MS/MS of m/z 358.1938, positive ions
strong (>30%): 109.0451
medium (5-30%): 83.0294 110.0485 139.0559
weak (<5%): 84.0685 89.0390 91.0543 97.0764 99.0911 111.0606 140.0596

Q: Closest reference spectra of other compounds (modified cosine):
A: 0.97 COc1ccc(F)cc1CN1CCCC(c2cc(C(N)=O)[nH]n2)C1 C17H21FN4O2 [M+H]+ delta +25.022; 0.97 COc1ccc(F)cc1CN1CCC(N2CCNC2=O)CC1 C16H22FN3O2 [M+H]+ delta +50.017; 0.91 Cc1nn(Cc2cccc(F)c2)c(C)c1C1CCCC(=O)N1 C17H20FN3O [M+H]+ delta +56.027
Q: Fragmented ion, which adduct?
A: [M+H]+
Q: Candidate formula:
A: C20H24FN3O2
Q: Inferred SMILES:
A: COc1ccc(F)cc1CN1CCN(CC(=O)Nc2ccccc2)CC1
Q: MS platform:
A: Bruker timsTOF Pro 2
Q: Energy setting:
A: 60 eV
Q: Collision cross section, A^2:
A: 185.4
